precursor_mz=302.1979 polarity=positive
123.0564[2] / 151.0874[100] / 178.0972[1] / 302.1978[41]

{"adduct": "[M+H]+", "formula": "C16H23N5O", "precursor_ion": "C16H24N5O+", "rdbe": "8", "smiles": "c1c[nH]c(C2CCCN(C(=O)c3c(C)nn(CC)c3C)C2)n1", "instrument": "Bruker timsTOF Pro 2", "collision_energy": "20 eV", "ccs": "172.5"}
